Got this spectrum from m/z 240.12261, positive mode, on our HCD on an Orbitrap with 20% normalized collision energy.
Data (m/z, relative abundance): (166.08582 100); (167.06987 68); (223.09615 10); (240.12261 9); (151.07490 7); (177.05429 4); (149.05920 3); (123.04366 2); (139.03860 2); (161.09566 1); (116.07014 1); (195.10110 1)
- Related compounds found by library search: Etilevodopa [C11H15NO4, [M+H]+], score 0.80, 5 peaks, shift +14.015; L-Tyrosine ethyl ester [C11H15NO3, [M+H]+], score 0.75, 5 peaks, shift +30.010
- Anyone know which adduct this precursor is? [M+H]+
- What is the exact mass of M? 239.1158
- Formula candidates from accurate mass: C10H19F2NOS (-0.9 ppm), C12H17NO4 (-1.8 ppm), C7H18ClN5O2 (+1.8 ppm); 5 CHNOPSFCl formulas within 5 ppm
- What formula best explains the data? C12H17NO4
- Product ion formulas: 223.09615 C12H15O4+, 167.06987 C9H11O3+, 166.08582 C9H12NO2+
- Which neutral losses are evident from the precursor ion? H3N (ammonia) to 223.09615
- Is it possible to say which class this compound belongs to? Benzenoids > Benzene and substituted derivatives > Phenethylamines
- Inferred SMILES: CCOC(=O)C(C)(N)Cc1ccc(O)c(O)c1
- What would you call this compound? Methyldopate
